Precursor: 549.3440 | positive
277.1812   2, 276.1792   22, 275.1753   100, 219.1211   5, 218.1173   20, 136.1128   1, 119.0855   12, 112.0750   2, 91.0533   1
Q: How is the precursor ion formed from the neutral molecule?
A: [2M+H]+
Q: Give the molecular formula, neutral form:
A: C16H22N2O2
Q: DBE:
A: 7
Q: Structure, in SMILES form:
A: CCN1CC(C(=O)NCCc2cccc(C)c2)CC1=O
Q: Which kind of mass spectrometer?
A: Bruker timsTOF Pro 2
Q: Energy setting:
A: stepped 20/40/60 eV
Q: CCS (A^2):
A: 237.5
